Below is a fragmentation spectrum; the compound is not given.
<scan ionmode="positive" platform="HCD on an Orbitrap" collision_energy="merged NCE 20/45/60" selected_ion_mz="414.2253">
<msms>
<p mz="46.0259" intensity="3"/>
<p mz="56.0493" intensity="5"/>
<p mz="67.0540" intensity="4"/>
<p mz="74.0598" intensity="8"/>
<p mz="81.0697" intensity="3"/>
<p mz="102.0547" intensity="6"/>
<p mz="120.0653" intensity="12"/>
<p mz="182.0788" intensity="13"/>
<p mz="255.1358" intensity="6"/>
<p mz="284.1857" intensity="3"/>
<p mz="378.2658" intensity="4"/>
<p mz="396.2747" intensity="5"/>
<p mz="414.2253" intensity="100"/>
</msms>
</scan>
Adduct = [M+Na]+
Neutral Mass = 391.2359
Precursor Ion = C22H33NNaO5+
Fragments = 255.1358 C15H20NaO2+, 182.0788 C7H13NNaO3+, 102.0547 C4H8NO2+, 81.0697 C6H9+, 74.0598 C3H8NO+, 67.0540 C5H7+, 56.0493 C3H6N+
Formula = C22H33NO5
Class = Organoheterocyclic compounds / Naphthofurans
Np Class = Terpenoids; Sesquiterpenoids; Drimane sesquiterpenoids
Smiles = O=C1OCC2=C1CCC1C(C)(C)CCC(OC(=O)C(NC(C)=O)C(C)C)C21C
Name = Purpuride
Reported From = Penicillium purpurogenum
